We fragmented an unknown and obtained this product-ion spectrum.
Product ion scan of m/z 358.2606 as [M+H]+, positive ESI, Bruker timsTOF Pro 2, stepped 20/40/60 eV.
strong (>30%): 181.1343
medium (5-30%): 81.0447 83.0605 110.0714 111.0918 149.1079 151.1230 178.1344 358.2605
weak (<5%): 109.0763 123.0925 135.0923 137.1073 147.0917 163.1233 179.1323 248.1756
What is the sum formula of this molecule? C20H31N5O. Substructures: secondary amine; pyrazole. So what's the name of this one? [(1-cyclopentyl-1H-pyrazol-5-yl)methyl]({[(2S,3R)-2-(1,3,5-trimethyl-1H-pyrazol-4-yl)oxolan-3-yl]methyl})amine. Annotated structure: Cc1nn(C)c(C)c1C1OCCC1CNCc1ccnn1C1CCCC1.
